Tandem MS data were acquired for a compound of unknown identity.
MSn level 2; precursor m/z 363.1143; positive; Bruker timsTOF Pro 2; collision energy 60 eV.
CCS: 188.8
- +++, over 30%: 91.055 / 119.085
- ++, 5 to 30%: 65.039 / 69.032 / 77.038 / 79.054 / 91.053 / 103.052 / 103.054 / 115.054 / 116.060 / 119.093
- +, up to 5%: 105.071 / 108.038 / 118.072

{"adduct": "[M+Na]+", "precursor_ion": "C19H20N2NaO2S+", "fragments": "119.085 C9H11+, 103.054 C8H7+, 79.054 C6H7+, 77.038 C6H5+, 65.039 C5H5+", "formula": "C19H20N2O2S", "smiles": "COc1ccc(Cc2nnc(SCc3cc(C)ccc3C)o2)cc1", "name": "2-{[(2,5-dimethylphenyl)methyl]sulfanyl}-5-[(4-methoxyphenyl)methyl]-1,3,4-oxadiazole"}
